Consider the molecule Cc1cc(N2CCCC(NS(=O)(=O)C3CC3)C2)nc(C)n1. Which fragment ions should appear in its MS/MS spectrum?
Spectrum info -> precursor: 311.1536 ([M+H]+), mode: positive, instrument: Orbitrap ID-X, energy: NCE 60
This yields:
Tall (over 30%): m/z 136.0868 / 137.0947 / 149.0946 / 151.1103
Medium (5 to 30%): m/z 108.0681 / 124.0868 / 150.1025 / 162.1025 / 177.1264 / 190.1338 / 205.1448 / 311.1536
